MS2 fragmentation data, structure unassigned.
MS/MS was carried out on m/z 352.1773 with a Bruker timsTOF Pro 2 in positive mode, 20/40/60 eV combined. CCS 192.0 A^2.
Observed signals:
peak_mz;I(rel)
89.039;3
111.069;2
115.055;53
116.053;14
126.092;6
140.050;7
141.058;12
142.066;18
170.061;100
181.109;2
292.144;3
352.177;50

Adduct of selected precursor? [M+H]+. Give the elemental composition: C19H21N5O2. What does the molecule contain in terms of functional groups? amide; methoxy; nitrile; benzene ring; pyrrolidine. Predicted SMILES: N#CC1(c2ccc(C(=O)N3CC(OC)C(c4cn(C)nn4)C3)cc2)CC1.
